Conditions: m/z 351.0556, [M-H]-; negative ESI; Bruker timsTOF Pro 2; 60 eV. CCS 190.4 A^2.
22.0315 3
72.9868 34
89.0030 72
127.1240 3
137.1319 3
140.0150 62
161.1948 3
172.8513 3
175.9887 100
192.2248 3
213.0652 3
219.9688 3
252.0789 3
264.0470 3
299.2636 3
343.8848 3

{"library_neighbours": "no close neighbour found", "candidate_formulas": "C16H14ClFN2O4 (+0.7 ppm), C15H6F2N8O (-1.1 ppm), C12H13ClN8OS (+2.0 ppm), C7H13ClF4N8S (+5.7 ppm), C10H21FO8S2 (-9.4 ppm); 135 CHNOPSFCl formulas within 10 ppm", "formula": "C16H14ClFN2O4", "groups": "carboxylic acid; amide; benzene ring; pyrrolidine; aryl fluoride; aryl chloride", "smiles": "C1(C)(C(=O)O)CCN(C(=O)c2cc(-c3cccc(Cl)c3F)no2)C1"}
